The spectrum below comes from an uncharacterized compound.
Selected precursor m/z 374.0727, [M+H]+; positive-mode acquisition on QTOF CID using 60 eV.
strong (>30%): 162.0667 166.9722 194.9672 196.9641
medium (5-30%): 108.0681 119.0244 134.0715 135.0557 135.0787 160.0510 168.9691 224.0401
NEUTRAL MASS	373.0652
PRECURSOR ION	C18H17ClN3O2S+
FRAGMENTS	194.9672 C9H4ClOS+; 166.9722 C8H4ClS+; 162.0667 C8H8N3O+; 160.0510 C8H6N3O+; 135.0557 C7H7N2O+; 134.0715 C7H8N3+; 119.0244 C6H3N2O+; 108.0681 C6H8N2+
FORMULA	C18H16ClN3O2S
RDBE	12
SMILES	O=C(Nc1ccc(N2CCOCC2)nc1)c1sc2ccccc2c1Cl
NAME	3-chloro-N-[6-(morpholin-4-yl)pyridin-3-yl]-1-benzothiophene-2-carboxamide
